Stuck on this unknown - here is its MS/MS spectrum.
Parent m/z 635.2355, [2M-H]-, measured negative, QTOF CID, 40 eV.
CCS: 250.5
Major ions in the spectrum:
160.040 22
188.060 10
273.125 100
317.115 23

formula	C16H18N2O5
smiles	c1c(C(=O)NC(CC(C)C)C(=O)O)ccc2c1C(=O)N(C)C2=O
